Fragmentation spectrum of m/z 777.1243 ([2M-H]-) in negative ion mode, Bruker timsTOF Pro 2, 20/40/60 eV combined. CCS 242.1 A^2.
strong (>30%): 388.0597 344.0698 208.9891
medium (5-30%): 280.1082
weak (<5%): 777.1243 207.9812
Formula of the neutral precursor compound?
C15H14F3N3O4S
Parent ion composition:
C30H27F6N6O8S2-
